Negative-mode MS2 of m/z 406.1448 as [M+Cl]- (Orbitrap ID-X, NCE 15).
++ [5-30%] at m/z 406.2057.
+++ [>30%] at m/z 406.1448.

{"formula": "C19H22FN5O2"}
